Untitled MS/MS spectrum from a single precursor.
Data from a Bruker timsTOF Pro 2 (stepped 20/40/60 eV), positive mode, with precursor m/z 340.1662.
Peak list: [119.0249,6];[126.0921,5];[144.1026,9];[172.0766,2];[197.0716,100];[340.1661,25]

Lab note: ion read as [M+H]+, so M = 340.1662 - 1.0073 = 339.1589 Da.
44 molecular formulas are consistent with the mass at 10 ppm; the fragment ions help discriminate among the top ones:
C10H23FN7O3P +1.5 ppm, 95%
C19H21N3O3 +1.9 ppm, 100%
C9H19F2N9O3 +3.0 ppm, 95%
C11H25N5O5S +3.8 ppm, 93%
Looks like C19H21N3O3 is the answer: fragments fit, +1.9 ppm, RDBE 11.
Product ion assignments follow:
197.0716 C12H9N2O+, loss of C7H13NO2
144.1026 C7H14NO2+, loss of C12H8N2O
126.0921 C7H12NO+, loss of C12H10N2O2
119.0249 C6H3N2O+, loss of C13H19NO2
Fragment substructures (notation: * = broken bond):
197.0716 *C(=O)Nc1ccnc(-c2ccccc2)c1
144.1026 *N1CCCC(CC(=O)O)C1
119.0249 *C(=O)Nc1ccnc(*)c1
Annotation: O=C(O)CC1CCCN(C(=O)Nc2ccnc(-c3ccccc3)c2)C1, C19H21N3O3
